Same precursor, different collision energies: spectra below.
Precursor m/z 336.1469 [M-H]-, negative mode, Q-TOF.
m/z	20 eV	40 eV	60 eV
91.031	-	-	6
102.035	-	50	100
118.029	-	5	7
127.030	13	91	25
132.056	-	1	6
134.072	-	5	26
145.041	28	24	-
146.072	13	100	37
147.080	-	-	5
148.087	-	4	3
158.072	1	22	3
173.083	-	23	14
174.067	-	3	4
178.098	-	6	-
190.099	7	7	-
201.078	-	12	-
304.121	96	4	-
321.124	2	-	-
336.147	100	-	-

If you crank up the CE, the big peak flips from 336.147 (C18H18N5O2-) to 102.035 (C7H4N-).
{"fragments": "304.121 C17H14N5O-, 201.078 C10H9N4O-, 173.083 C9H9N4-, 158.072 C9H8N3-, 146.072 C8H8N3-, 145.041 C8H5N2O-, 134.072 C7H8N3-, 127.030 C8H3N2-", "formula": "C18H19N5O2", "smiles": "COC1CC(c2nc(C3CC3)n[nH]2)N(C(=O)c2ccc(C#N)cc2)C1"}
